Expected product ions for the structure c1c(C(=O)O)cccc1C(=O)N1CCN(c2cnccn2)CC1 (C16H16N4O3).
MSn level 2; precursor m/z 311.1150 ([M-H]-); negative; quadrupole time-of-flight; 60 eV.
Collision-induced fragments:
idx,mz,RelativeIntensity,label
1,77.040,3,C6H5-
2,93.046,100,C5H5N2-
3,94.041,37,C4H4N3-
4,118.040,17,C6H4N3-
5,119.050,6,
6,120.056,44,C6H6N3-
7,167.060,3,C11H7N2-
